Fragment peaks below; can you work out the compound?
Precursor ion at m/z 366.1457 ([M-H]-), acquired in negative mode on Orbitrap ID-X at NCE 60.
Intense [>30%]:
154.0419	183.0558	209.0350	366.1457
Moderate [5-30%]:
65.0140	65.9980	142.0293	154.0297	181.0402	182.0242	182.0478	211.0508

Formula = C20H21N3O4
Smiles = O=C(c1cn[nH]c1-c1cc2ccccc2o1)N1CCOC2(CCCOC2)C1
